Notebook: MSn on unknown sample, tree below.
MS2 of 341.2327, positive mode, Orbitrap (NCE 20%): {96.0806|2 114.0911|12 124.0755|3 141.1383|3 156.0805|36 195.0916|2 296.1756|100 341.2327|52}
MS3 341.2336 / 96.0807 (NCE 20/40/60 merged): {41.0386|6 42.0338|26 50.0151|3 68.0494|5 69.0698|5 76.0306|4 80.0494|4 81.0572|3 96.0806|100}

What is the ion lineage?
C20H29N4O+, minus C14H19N3O gives C6H10N+
adduct	[M+H]+
formula	C20H28N4O
smiles	CN(C)C1CCCN(CC(=O)NCCc2cccc3cccnc23)C1
